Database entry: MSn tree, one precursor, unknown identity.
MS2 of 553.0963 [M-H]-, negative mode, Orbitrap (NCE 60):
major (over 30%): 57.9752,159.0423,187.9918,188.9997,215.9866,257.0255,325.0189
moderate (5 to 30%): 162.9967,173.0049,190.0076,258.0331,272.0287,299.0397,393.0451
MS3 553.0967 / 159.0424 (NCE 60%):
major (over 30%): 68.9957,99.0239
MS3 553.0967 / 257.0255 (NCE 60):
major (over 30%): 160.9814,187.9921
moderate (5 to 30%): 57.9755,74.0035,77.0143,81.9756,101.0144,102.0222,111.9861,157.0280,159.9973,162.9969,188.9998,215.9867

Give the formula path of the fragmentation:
C27H17F4N4O3S-, minus C19H11FN4O3S gives C8H6F3-
1. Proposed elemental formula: C27H18F4N4O3S
2. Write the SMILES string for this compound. N#Cc1c(Oc2ccc(F)c(NC(=O)Cc3cccc(C(F)(F)F)c3)c2)ccc2nc(NC(=O)C3CC3)sc12
